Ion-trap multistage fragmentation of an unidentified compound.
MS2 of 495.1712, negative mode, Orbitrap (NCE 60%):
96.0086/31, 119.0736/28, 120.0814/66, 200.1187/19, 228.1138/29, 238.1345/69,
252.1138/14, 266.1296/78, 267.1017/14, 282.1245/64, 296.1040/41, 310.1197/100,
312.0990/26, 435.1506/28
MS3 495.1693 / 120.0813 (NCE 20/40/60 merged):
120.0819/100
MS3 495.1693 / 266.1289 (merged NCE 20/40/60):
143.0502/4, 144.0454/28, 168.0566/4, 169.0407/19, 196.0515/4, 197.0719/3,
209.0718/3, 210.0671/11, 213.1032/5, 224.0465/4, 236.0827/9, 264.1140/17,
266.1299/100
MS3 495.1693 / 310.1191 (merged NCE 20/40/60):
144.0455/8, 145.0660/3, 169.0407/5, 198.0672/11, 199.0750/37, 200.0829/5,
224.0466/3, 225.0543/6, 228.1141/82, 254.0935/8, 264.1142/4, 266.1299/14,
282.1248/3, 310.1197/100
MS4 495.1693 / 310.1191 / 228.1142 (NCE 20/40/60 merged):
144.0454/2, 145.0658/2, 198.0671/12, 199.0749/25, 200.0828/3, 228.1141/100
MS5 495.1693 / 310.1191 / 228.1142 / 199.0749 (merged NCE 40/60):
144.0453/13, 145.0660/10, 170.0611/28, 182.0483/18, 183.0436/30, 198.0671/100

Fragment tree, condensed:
C25H27N4O5S-, minus C17H17N3O5S gives C8H10N-
C25H27N4O5S-, minus C9H11NO4S gives C16H16N3O-
C25H27N4O5S-, minus C8H11NO2S gives C17H16N3O3-, minus C4H2O2 gives C13H14N3O-, minus C2H5 gives C11H9N3O-
Q: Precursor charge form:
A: [M-H]-
Q: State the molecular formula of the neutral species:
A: C25H28N4O5S
Q: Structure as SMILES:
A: CCCc1nn2c(c1-c1ccc(OC)c(S(=O)(=O)Nc3ccc(CC)cc3)c1)NC(=O)CCC2=O
